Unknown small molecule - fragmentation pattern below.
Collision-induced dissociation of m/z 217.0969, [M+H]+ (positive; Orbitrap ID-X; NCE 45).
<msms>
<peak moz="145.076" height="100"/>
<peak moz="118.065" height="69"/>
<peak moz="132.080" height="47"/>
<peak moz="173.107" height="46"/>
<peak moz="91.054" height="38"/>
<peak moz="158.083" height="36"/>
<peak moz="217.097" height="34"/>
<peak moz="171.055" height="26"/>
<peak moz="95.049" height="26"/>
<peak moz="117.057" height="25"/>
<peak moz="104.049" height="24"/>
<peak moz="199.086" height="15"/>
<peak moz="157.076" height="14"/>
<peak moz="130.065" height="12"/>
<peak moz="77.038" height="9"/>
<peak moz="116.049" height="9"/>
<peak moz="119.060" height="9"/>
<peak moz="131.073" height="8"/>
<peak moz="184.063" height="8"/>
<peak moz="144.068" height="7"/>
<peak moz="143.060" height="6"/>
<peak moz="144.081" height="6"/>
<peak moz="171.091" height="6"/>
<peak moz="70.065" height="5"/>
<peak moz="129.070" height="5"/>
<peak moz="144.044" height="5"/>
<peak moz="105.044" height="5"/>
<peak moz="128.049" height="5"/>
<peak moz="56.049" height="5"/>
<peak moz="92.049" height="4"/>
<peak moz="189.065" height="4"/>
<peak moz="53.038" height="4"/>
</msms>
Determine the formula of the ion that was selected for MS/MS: C12H13N2O2+
What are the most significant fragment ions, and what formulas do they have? 173.107 C11H13N2+; 158.083 C10H10N2+; 145.076 C9H9N2+
Calculated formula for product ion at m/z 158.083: C10H10N2+
Neutral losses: CO2 (carbon dioxide) to 173.107
Diagnostic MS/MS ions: 77.038 = phenyl
Provide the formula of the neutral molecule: C12H12N2O2
double_bond_equivalents: 8
Enter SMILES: CCc1c(C(=O)O)cnn1-c1ccccc1
